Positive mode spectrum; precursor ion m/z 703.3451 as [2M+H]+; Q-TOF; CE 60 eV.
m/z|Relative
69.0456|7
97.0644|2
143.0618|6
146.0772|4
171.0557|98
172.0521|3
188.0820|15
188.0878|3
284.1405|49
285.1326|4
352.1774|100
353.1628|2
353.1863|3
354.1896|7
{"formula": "C19H21N5O2", "smiles": "O=C(NC1CC(Cn2ccnc2)CC1O)c1ccc(-c2cn[nH]c2)cc1", "name": "rac-N-[(1R,2R)-2-hydroxy-4-[(1H-imidazol-1-yl)methyl]cyclopentyl]-4-(1H-pyrazol-4-yl)benzamide"}
